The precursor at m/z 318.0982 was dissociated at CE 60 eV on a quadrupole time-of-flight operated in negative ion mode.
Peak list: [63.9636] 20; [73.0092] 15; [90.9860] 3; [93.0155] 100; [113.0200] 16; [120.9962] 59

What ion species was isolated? [M-H]-. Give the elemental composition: C14H19F2NO3S. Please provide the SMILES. Fc1ccc(C(NS(=O)(=O)C2COC2)C(C)(C)C)c(F)c1.
